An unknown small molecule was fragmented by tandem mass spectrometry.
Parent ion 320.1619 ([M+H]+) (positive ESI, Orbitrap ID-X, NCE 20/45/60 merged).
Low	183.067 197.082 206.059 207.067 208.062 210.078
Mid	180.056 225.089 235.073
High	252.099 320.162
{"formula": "C17H17N7", "smiles": "Nc1ncnc2c1c(-c1cnc3[nH]ccc3c1)nn2C1CCCC1"}
